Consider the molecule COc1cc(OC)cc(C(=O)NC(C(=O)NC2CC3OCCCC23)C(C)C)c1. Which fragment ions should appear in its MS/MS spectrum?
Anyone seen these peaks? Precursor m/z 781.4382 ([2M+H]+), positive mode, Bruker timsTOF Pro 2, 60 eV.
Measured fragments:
84.082|0.076
93.069|0.028
111.081|0.175
128.108|0.638
137.061|0.037
165.052|0.194
165.056|1.000
193.122|0.036
236.129|0.915
237.128|0.029
264.124|0.096
CCS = 280.0
